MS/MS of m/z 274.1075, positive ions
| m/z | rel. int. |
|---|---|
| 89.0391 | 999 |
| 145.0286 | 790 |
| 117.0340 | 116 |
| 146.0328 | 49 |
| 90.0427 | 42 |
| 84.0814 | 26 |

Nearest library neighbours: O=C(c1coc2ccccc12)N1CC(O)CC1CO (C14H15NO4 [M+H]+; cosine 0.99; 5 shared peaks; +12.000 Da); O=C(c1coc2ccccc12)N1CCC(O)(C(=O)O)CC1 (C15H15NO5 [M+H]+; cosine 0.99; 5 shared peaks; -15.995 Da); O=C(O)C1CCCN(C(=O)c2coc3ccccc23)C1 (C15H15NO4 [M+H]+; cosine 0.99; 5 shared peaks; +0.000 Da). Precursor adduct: [M+H]+. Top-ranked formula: C15H15NO4. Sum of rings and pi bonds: 9. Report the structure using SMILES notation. O=C(O)C1CCCCN1C(=O)c1coc2ccccc12. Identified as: (2R)-1-(1-benzofuran-3-carbonyl)piperidine-2-carboxylic acid. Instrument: Bruker timsTOF Pro 2. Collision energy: 60 eV. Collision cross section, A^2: 158.2.
